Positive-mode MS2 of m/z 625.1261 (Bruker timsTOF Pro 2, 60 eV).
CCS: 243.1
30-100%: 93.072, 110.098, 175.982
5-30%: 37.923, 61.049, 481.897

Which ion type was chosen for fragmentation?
[2M+H]+
Predicted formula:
C12H17BrN4O
Best-matching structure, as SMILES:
NC1CC2CC(C(=O)NCc3[nH]ncc3Br)CC12
